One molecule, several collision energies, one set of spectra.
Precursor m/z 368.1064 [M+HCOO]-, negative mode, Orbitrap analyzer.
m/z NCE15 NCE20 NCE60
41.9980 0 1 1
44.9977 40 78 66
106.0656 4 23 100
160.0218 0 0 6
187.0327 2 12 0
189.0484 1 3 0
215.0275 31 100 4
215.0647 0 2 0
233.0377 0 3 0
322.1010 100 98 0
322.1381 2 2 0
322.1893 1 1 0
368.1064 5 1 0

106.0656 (C7H8N-) becomes the base peak at high energy, while 322.1010 (C18H16N3OS-) holds that role at low energy.
So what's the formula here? C18H17N3OS
Elucidated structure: Cc1cccc(NC(=O)NCc2cncc(-c3ccsc3)c2)c1
